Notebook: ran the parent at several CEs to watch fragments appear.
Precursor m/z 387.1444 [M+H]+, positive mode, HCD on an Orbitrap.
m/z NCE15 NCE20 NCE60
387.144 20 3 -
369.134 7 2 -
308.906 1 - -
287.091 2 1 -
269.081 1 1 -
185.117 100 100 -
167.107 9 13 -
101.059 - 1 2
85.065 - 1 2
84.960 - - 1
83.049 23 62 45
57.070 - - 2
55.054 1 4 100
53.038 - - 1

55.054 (C4H7+) becomes the base peak at high energy, while 185.117 (C10H17O3+) holds that role at low energy.
{"fragments": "185.117 C10H17O3+, 167.107 C10H15O2+, 83.049 C5H7O+, 55.054 C4H7+", "formula": "C21H22O7", "np_class": "Shikimates and Phenylpropanoids > Coumarins", "name": "Ostruthol", "smiles": "CC=C(C)C(=O)OC(COc1c2ccoc2cc2oc(=O)ccc12)C(C)(C)O", "main_family": "Apiaceae"}
